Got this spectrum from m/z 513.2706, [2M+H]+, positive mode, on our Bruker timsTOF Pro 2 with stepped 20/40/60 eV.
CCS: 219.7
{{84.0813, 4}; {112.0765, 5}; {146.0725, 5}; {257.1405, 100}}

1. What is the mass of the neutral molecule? 256.1324
2. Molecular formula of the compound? C14H16N4O
3. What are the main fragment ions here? 257.1405 C14H17N4O+, 146.0725 C8H8N3+, 112.0765 C6H10NO+, 84.0813 C5H10N+
4. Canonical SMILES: CN1CCCC(n2cc(-c3ccccc3)nn2)C1=O
